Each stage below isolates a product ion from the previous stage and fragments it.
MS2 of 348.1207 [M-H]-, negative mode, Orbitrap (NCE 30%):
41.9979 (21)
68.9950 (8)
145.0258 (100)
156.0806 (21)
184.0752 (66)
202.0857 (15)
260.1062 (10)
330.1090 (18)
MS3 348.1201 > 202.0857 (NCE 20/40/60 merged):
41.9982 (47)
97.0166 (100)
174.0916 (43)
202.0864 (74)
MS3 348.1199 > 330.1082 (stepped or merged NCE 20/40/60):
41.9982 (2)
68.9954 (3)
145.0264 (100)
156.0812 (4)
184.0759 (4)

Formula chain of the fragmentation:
C19H17F3NO2- -(C9H6O2)-> C10H11F3N-
Q: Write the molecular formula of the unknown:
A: C19H18F3NO2
Q: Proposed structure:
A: OC1(CNC(=O)c2ccccc2C(F)(F)F)CCc2ccccc2C1
